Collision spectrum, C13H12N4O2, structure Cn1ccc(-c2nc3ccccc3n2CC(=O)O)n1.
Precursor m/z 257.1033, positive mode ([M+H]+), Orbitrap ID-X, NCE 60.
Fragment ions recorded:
mz=129.045 | abundance=50 | annotation=C8H5N2+
mz=155.061 | abundance=30
mz=168.069 | abundance=63
mz=169.077 | abundance=100
mz=170.085 | abundance=26
mz=198.091 | abundance=71
mz=199.099 | abundance=27 | annotation=C11H11N4+
mz=211.099 | abundance=65 | annotation=C12H11N4+
